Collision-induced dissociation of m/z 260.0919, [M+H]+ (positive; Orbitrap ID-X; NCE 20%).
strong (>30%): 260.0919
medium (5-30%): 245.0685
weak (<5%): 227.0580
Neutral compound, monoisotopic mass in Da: 259.0845
Predicted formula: C14H13NO4
Compound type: Furanoquinolines
Annotation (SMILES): COc1ccc2c(OC)c3ccoc3nc2c1OC
Exam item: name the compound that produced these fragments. Skimmianine
Known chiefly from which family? Rutaceae
